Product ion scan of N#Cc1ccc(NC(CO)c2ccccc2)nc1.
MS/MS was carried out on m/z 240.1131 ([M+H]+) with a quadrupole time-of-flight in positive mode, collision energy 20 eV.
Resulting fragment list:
intense, > 30 %: 121.066, 120.057, 103.055
moderate, 5–30 %: 79.056, 222.104
faint, ≤ 5 %: 93.071, 91.056, 77.040, 240.114
